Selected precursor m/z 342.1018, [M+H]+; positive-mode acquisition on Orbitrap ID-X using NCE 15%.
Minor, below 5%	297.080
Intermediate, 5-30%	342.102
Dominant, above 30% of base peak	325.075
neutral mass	341.0946
formula	C16H15N5O2S
neutral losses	H3N (ammonia) to 325.075
smiles	COc1ccc(-c2ccnn2-c2ccc(SCC(N)=O)nn2)cc1
